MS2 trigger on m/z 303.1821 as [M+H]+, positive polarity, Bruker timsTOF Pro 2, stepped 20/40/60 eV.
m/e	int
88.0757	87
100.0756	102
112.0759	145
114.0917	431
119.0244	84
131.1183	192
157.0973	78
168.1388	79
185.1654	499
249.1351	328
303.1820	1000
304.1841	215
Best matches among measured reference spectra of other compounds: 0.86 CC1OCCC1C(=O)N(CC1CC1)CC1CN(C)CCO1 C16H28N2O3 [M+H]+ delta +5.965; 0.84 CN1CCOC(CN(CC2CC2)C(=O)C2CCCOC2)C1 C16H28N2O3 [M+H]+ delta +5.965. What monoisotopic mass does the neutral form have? 302.1743. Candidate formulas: C16H22N4O2 (+1.8 ppm), C11H23ClN8 (+4.6 ppm), C15H26O6 (+6.2 ppm); 16 CHNOPSFCl formulas within 10 ppm. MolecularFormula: C16H22N4O2. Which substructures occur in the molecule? amide, tertiary amine, nitrile, morpholine. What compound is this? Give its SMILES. CN1CCOC(CN(CC2CC2)C(=O)c2cc(C#N)c[nH]2)C1. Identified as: 4-cyano-N-(cyclopropylmethyl)-N-[(4-methylmorpholin-2-yl)methyl]-1H-pyrrole-2-carboxamide.
